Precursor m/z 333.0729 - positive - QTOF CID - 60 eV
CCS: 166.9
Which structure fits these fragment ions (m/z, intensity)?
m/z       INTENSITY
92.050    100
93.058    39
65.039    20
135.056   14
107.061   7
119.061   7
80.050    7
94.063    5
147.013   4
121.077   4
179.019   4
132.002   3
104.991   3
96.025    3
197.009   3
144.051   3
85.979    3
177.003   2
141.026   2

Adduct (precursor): [M+H]+
State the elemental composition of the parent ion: C13H13ClF3N4O+
Label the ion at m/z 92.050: C6H6N+
From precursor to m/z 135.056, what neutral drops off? C6H6ClF3N2
What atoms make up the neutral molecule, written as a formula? C13H12ClF3N4O
Structure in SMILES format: Cc1c(Cl)c(C(F)(F)F)nn1CC(=O)NCc1cccnc1
